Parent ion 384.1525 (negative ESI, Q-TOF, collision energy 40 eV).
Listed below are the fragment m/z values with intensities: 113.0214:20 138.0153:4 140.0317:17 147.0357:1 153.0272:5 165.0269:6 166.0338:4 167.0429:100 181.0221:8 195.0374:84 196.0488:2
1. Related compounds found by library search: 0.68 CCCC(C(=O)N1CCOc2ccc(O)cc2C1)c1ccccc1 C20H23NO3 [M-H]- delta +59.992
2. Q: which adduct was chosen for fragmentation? [M-H]-
3. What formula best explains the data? C21H21F2N3O2
4. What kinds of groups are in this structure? amide; benzene ring; aryl fluoride
5. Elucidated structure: Cc1cc(C)c(CCNC(=O)Cn2c(=O)cnc3cc(F)c(F)cc32)c(C)c1
